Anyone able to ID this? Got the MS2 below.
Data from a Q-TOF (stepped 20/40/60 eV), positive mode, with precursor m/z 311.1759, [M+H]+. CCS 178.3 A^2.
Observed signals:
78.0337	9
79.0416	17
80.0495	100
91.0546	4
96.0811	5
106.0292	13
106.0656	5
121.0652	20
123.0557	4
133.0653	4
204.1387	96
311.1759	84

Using [M+H]+, the arithmetic 311.1759 - 1.0073 gives 310.1686 Da for M.
Of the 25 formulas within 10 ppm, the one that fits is C19H22N2O2 (+1.6 ppm, RDBE 10).
Observed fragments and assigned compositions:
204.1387 C13H18NO+, loss of C6H5NO
121.0652 C8H9O+, loss of C11H14N2O
106.0292 C6H4NO+, loss of C13H19NO
80.0495 C5H6N+, loss of C14H17NO2
79.0416 C5H5N+, loss of C14H18NO2
The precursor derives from 2-(4-methoxyphenyl)-1-(pyridine-4-carbonyl)azepane (C19H22N2O2), SMILES COc1ccc(C2CCCCCN2C(=O)c2ccncc2)cc1.
